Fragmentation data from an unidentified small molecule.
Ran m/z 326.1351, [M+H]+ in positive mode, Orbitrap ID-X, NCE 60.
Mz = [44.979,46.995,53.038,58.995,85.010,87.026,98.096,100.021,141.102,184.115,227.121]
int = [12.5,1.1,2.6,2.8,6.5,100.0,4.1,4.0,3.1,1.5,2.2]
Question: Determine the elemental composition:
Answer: C15H23N3OS2
Question: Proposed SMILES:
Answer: C1CSCC1N1CCC(CNC(=O)Nc2cccs2)CC1
